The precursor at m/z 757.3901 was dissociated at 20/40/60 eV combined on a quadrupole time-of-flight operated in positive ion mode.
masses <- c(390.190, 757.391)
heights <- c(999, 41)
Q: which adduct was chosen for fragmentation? [2M+Na]+
State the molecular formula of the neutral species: C20H25N5O2
Proposed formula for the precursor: C40H50N10NaO4+
